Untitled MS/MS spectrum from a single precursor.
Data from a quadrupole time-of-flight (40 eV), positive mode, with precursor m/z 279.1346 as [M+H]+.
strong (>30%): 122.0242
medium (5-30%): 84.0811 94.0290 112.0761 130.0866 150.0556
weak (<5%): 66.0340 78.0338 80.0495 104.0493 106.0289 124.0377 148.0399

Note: [M+H]+ assumed; M = 279.1346 - 1.0073 = 278.1273 Da.
20 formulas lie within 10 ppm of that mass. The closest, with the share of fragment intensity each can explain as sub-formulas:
C11H19FN2O5 -1.7 ppm, 12%
C14H18N2O4 +2.4 ppm, 97%
C12H20F2N2OS +3.2 ppm, 22%
C8H19N6O3P +6.1 ppm, 25%
C12H15FN6O -6.5 ppm, 23%
Since C14H18N2O4 explains more fragment intensity than any rival, it was chosen (+2.4 ppm, RDBE 7).
The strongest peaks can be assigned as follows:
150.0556 C8H8NO2+, loss of C6H11NO2
130.0866 C6H12NO2+, loss of C8H7NO2
122.0242 C6H4NO2+, loss of C8H15NO2
112.0761 C6H10NO+, loss of C8H9NO3
94.0290 C5H4NO+, loss of C9H15NO3
84.0811 C5H10N+, loss of C9H9NO4; tetrahydropyridinium (piperidine type)
Spectrum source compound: CCOc1ncccc1C(=O)N1CCCC(C(=O)O)C1, C14H18N2O4.
